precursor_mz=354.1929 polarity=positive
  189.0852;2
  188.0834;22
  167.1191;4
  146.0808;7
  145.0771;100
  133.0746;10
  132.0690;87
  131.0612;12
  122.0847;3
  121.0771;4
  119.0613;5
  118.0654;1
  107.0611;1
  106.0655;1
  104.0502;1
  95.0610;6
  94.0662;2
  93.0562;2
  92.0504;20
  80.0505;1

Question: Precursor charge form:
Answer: [M+H]+
Question: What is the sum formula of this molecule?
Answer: C19H23N5O2
Question: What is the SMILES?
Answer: Cn1nccc1C1OCCCC1C(=O)NCCc1nc2ccccc2[nH]1
Question: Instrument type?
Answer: Bruker timsTOF Pro 2
Question: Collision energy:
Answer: 60 eV
Question: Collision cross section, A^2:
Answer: 179.3
